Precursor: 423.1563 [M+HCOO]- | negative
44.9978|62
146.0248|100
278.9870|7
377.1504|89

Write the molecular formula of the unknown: C22H22N2O4. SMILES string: CC(C)(C(=O)NCc1cccc2c1CCOC2)N1C(=O)c2ccccc2C1=O. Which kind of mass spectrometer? Orbitrap ID-X, MSn scans merged into one pseudo-MS2. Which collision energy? stepped or merged NCE 15/20/40/60.
